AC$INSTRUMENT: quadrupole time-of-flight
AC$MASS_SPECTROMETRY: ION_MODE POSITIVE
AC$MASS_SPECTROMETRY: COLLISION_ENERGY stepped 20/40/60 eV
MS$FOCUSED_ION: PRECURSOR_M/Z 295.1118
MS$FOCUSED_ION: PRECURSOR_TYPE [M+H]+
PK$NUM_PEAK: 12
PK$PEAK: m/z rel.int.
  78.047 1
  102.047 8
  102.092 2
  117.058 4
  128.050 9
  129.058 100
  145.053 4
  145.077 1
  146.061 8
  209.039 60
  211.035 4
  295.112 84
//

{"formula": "C14H18N2O3S", "groups": "alcohol; sulfonamide; benzene ring; pyridine", "smiles": "CCC(CCO)NS(=O)(=O)c1cccc2ncccc12"}
